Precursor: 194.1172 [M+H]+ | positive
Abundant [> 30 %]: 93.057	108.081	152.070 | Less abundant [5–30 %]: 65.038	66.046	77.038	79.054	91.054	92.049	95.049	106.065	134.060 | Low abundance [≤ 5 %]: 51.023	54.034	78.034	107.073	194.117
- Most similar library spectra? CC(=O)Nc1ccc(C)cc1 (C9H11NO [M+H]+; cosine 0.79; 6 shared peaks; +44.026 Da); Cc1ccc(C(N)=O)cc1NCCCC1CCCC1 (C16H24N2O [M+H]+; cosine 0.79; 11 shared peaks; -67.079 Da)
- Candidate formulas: C11H15NO2 (-1.8 ppm), C6H16ClN5 (+2.6 ppm)
- Give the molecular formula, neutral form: C11H15NO2
- Proposed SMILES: Cc1c(NC(C)C)cccc1C(=O)O
- Annotated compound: 2-methyl-3-[(propan-2-yl)amino]benzoic acid
- MS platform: Orbitrap ID-X, MSn scans merged into one pseudo-MS2
- Which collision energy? merged NCE 20/30/40/60
